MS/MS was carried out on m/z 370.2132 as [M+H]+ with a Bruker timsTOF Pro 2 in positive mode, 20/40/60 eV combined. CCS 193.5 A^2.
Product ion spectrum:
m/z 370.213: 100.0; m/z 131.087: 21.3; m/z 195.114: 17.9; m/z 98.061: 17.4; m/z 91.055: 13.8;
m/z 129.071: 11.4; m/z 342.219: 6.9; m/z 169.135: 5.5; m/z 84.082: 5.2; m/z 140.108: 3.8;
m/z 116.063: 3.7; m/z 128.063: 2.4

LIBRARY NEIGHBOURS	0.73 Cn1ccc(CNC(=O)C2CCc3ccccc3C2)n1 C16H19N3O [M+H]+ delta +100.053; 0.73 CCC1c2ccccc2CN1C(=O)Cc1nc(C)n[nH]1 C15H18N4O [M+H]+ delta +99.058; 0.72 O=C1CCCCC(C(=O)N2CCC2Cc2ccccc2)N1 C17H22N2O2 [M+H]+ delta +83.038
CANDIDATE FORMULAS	C15H33Cl2N5O (-0.8 ppm), C21H27N3O3 (+1.8 ppm), C11H28FN9O2S (-3.1 ppm); 46 CHNOPSFCl formulas within 10 ppm
FORMULA	C21H27N3O3
DIAGNOSTIC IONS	91.055 = benzyl/tropylium
SMILES	O=C(C(=O)N1CCC(C(=O)N2CCCC2)C1)N1CC(Cc2ccccc2)C1
